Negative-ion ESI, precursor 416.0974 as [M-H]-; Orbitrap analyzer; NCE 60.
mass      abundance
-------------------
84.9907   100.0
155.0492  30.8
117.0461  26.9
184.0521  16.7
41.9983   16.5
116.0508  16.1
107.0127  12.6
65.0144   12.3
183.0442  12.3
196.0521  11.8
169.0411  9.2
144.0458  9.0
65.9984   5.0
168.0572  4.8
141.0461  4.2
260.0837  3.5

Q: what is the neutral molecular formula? C19H14F3N5O3
Contained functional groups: alcohol, benzene ring, pyrimidine, trifluoromethyl
Output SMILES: O=c1c2nnn(-c3ccccc3)c2ncn1CC(O)c1ccc(OC(F)(F)F)cc1
